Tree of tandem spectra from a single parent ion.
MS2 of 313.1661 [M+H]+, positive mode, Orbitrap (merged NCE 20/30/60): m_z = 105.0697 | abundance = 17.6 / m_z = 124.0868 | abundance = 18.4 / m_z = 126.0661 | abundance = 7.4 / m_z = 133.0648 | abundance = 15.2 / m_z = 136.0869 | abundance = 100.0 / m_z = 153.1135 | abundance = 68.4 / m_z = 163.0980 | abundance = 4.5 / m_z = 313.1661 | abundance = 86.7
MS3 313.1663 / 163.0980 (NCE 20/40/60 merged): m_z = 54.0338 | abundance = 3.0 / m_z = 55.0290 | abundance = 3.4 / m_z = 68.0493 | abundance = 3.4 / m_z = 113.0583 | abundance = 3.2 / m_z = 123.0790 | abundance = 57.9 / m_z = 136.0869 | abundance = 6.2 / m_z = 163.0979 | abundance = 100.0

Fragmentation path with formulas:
C17H21N4O2+, minus C9H10O2 gives C8H11N4+
Which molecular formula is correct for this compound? C17H20N4O2
Top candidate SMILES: O=C(NCCc1nnc2n1CCC2)C1CCOc2ccccc21
